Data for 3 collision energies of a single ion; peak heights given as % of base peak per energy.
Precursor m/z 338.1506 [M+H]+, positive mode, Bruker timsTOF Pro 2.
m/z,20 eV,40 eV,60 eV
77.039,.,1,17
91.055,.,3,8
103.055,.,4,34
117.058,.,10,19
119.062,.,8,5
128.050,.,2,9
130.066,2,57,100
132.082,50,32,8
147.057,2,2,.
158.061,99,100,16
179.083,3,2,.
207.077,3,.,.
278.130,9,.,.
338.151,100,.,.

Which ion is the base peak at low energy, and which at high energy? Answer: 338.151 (C19H20N3O3+) and 130.066 (C9H8N+), respectively.
Question: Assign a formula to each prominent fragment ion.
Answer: 158.061 C10H8NO+, 132.082 C9H10N+, 130.066 C9H8N+, 117.058 C8H7N+, 77.039 C6H5+
Question: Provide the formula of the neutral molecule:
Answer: C19H19N3O3
Question: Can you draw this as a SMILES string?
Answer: COCC(=O)Nc1ccc(NC(=O)c2cccc3c2ccn3C)cc1
